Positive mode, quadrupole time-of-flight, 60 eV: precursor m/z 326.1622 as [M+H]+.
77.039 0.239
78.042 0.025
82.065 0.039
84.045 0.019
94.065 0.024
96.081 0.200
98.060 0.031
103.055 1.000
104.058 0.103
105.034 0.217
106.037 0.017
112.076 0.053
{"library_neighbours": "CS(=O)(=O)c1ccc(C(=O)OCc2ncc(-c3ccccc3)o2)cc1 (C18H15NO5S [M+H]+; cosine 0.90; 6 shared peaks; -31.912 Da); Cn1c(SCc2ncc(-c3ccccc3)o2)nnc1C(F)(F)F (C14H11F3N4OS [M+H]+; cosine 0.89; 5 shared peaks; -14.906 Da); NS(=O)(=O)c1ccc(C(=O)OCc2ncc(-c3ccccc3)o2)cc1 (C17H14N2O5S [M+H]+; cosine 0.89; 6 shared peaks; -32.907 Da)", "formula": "C17H19N5O2", "diagnostic_ions": "77.039 = phenyl", "groups": "alcohol; tertiary amine; benzene ring; pyrrolidine", "name": "1-[(5-phenyl-1,3-oxazol-2-yl)methyl]-3-[(1H-1,2,3-triazol-1-yl)methyl]pyrrolidin-3-ol", "smiles": "OC1(Cn2ccnn2)CCN(Cc2ncc(-c3ccccc3)o2)C1"}
